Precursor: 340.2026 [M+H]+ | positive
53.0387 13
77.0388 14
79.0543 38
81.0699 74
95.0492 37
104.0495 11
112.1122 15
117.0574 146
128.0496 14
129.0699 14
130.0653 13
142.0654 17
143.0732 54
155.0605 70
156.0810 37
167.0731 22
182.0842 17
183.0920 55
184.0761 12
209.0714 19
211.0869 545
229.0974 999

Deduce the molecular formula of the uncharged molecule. C20H25N3O2
Propose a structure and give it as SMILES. CN(CC1(O)CCCC1)C(=O)c1nn(-c2ccccc2)c2c1CCC2
Instrument: Orbitrap ID-X
Collision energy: 60% (normalized)
